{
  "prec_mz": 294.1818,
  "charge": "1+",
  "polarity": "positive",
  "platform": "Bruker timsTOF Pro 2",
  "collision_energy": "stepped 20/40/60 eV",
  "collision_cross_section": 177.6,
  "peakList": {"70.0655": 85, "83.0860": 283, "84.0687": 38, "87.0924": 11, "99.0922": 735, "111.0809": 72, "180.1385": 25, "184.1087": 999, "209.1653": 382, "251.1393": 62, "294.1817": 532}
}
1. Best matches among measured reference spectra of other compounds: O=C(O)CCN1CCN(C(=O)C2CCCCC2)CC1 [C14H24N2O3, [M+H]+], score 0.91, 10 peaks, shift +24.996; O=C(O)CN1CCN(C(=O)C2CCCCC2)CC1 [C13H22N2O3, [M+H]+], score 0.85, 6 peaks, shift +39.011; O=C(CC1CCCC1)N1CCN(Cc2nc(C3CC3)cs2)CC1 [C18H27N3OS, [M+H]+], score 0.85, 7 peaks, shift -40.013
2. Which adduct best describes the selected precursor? [M+H-NH3]+
3. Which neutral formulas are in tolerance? C15H26N4O3 (+1.9 ppm), C14H31ClN2O3 (-4.0 ppm), C10H27ClN8O (+4.6 ppm), C13H25F3N4O (+9.8 ppm); 14 CHNOPSFCl formulas within 10 ppm
4. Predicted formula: C15H26N4O3
5. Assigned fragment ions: 209.1653 C12H21N2O+, 184.1087 C8H14N3O2+, 99.0922 C5H11N2+
6. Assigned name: {3-[4-(2-cyclopentylacetyl)piperazin-1-yl]propanoyl}urea
7. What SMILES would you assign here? NC(=O)NC(=O)CCN1CCN(C(=O)CC2CCCC2)CC1
